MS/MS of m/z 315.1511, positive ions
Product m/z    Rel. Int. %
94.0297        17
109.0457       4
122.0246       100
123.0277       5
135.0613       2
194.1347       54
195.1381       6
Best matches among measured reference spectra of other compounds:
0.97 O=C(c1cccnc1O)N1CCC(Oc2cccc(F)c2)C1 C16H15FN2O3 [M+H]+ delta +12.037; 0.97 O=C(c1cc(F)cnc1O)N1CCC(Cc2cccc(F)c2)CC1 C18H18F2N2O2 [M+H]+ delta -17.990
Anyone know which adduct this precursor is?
[M+H]+
What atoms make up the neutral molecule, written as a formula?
C18H19FN2O2
Identify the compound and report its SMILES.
O=C(c1ccc[nH]c1=O)N1CCC(Cc2ccc(F)cc2)CC1
Identify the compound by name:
3-{4-[(4-fluorophenyl)methyl]piperidine-1-carbonyl}pyridin-2-ol
Which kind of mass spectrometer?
Bruker timsTOF Pro 2
Energy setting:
40 eV
Collision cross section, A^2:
177.6
